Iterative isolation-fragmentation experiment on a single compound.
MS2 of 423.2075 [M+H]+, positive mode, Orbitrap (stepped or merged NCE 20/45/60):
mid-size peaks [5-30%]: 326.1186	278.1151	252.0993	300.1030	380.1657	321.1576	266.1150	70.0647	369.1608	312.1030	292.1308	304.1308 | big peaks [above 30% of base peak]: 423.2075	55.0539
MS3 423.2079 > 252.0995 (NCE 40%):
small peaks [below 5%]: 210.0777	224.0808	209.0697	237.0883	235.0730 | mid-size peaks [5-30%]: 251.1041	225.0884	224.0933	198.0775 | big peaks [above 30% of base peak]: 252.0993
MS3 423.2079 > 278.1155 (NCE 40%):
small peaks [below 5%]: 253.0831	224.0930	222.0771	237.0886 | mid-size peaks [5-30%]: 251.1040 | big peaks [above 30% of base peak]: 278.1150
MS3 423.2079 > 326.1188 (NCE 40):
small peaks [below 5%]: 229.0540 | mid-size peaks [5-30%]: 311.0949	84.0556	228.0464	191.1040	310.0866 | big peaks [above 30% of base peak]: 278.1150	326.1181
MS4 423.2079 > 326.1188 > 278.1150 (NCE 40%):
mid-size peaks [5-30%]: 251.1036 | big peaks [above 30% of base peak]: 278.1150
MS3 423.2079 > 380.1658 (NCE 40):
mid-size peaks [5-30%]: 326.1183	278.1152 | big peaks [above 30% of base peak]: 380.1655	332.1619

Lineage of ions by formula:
C21H27N8S+ -(C9H17NS)-> C12H10N7+
C21H27N8S+ -(C6H11N)-> C15H16N7S+ -(CH4S)-> C14H12N7+
C21H27N8S+ -(C2H5N)-> C19H22N7S+
Q: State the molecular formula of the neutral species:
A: C21H26N8S
Q: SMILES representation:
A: CSc1ccccc1Nc1nc(N2CCNCC2)nc2c(NCC3CC3)ncnc12
Q: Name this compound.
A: KHK-IN-1
